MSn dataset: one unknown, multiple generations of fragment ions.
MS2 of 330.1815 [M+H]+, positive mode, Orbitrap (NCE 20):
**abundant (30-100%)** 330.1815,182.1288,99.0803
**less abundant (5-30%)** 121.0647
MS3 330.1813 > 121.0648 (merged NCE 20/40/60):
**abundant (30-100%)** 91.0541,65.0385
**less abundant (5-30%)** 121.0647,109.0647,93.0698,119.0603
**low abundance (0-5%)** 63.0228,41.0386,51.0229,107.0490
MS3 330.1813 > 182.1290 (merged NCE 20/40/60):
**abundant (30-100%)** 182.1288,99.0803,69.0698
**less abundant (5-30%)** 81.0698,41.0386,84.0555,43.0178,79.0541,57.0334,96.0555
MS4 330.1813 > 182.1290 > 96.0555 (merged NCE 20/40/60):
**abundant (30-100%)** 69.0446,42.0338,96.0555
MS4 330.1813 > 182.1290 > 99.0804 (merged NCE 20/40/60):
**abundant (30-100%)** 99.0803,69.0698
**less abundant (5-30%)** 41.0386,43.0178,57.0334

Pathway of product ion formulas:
C18H24N3O3+ -(C10H15N3O2)-> C8H9O+
C18H24N3O3+ -(C9H8O2)-> C9H16N3O+ -(C5H10O)-> C4H6N3+
C18H24N3O3+ -(C9H8O2)-> C9H16N3O+ -(C3H5N3)-> C6H11O+
Elemental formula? C18H23N3O3. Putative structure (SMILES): COc1ccccc1CC(=O)Nc1cnn(CC2CCOCC2)c1.
